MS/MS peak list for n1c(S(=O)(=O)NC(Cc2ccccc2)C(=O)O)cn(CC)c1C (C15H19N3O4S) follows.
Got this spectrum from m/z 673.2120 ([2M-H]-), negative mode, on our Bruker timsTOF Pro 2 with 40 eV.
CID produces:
336.102(100);173.039(17);147.045(4);188.050(2)
